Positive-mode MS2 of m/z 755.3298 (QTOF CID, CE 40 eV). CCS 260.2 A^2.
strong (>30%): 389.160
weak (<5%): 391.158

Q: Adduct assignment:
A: [2M+Na]+
Q: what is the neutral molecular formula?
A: C20H22N4O3
Q: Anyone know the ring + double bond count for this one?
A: 12
